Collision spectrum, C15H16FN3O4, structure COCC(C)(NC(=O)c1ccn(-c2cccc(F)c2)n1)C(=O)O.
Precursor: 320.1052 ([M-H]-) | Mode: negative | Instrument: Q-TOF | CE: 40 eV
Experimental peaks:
161.052,100 "C9H6FN2-"
110.042,54
134.042,25
109.041,6
162.061,2 "C9H7FN2-"
